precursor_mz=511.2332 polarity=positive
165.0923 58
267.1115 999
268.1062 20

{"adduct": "[2M+Na]+", "formula": "C14H16N2O2", "fragments": "267.1115 C14H16N2NaO2+", "smiles": "CC(CC#N)N(C)C(=O)C1Cc2ccccc2O1", "name": "N-(1-cyanopropan-2-yl)-N-methyl-2,3-dihydro-1-benzofuran-2-carboxamide", "instrument": "Bruker timsTOF Pro 2", "collision_energy": "40 eV", "ccs": "212.3"}
